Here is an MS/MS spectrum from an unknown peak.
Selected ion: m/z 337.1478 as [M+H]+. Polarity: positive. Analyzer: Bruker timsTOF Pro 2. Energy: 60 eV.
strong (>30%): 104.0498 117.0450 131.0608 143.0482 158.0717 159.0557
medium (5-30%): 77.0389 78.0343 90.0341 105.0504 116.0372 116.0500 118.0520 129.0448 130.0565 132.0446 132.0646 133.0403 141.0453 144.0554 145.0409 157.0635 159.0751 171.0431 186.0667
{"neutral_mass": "336.1398", "precursor_ion": "C16H19F2N4O2+", "fragments": "186.0667 C10H8N3O+; 159.0557 C9H7N2O+; 158.0717 C9H8N3+; 132.0446 C8H6NO+; 131.0608 C8H7N2+; 117.0450 C7H5N2+; 90.0341 C6H4N+; 78.0343 C5H4N+", "formula": "C16H18F2N4O2", "rdbe": "9", "groups": "amide; pyridine; pyrrolidine; pyrazole", "smiles": "Cn1cc(-c2ncccc2C(=O)N2CCC(COC(F)F)C2)cn1"}
